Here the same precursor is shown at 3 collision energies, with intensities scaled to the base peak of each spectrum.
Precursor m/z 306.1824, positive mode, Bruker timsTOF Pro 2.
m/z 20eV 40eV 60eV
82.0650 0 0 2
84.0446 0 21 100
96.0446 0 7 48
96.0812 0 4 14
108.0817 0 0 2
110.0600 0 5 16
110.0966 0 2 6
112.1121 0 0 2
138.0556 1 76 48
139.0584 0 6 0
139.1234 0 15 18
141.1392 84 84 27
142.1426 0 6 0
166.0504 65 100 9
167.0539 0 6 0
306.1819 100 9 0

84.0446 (C4H6NO+) becomes the base peak at high energy, while 306.1819 (C16H24N3O3+) holds that role at low energy.
{"adduct": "[M+H]+", "fragments": "166.0504 C8H8NO3+, 141.1392 C8H17N2+, 139.1234 C8H15N2+, 138.0556 C7H8NO2+, 110.0600 C6H8NO+, 96.0812 C6H10N+, 96.0446 C5H6NO+, 84.0446 C4H6NO+", "formula": "C16H23N3O3", "smiles": "Cc1cc(O)cc(=O)n1CC(=O)N1CC2CN(C)CC2(C)C1"}
